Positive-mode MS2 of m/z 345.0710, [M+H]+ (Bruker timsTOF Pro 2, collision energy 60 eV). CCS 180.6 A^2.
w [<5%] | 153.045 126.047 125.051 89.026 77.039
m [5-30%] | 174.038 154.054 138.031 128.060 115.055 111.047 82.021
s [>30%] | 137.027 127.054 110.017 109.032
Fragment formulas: 127.054 C10H7+, 125.051 C6H6FN2+, 77.039 C6H5+. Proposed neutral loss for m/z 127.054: C7H7FN2O3S. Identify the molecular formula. C17H13FN2O3S. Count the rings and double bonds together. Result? 12. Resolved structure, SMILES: NC(=O)c1ccc(NS(=O)(=O)c2cccc3ccccc23)cc1F.
